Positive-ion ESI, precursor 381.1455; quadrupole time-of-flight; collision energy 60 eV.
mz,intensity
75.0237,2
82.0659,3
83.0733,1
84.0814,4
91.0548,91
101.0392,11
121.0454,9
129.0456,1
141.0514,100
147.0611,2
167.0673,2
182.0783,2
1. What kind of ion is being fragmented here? [M+H]+
2. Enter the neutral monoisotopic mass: 380.1370
3. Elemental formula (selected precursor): C19H23F2N2O2S+
4. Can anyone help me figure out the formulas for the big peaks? 141.0514 C8H7F2+; 84.0814 C5H10N+
5. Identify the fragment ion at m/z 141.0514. C8H7F2+
6. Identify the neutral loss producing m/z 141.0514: C11H16N2O2S
7. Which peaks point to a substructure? 84.0814 = tetrahydropyridinium (piperidine type)
8. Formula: C19H22F2N2O2S
9. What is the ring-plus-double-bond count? 9
10. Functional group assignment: tertiary amine, aniline nitrogen, sulfonamide, benzene ring, piperidine
11. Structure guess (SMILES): O=S(=O)(Nc1ccccc1)C1CCCN(Cc2ccc(C(F)F)cc2)C1
